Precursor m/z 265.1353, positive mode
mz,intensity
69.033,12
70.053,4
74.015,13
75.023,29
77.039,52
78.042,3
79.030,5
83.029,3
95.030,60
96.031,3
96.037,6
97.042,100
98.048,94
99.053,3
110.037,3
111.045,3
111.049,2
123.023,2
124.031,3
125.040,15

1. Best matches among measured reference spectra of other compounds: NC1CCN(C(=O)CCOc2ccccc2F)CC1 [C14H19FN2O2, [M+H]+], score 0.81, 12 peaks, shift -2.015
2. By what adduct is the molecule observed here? [M+H]+
3. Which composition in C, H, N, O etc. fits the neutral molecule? C14H17FN2O2
4. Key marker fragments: 77.039 = phenyl
5. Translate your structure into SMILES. CC(C)(C)Cc1nnc(COc2ccccc2F)o1
6. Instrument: Bruker timsTOF Pro 2
7. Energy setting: 60 eV
8. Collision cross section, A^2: 159.8
